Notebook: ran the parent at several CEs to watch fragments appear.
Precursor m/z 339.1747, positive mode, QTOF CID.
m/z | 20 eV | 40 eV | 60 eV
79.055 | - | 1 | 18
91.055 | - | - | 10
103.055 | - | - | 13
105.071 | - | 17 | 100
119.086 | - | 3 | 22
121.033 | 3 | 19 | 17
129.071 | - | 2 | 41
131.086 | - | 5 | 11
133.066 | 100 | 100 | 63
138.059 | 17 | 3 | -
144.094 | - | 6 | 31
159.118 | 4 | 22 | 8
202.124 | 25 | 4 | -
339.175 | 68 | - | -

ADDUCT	[M+H]+
FRAGMENTS	202.124 C13H16NO+, 159.118 C12H15+, 144.094 C11H12+, 138.059 C4H12NO2S+, 131.086 C10H11+, 129.071 C10H9+, 121.033 C4H9O2S+, 119.086 C9H11+
FORMULA	C17H26N2O3S
SMILES	c1ccc(C2CCCN2C(=O)NCCCS(C)(=O)=O)c(C)c1C
NAME	2-(2,3-dimethylphenyl)-N-(3-methanesulfonylpropyl)pyrrolidine-1-carboxamide
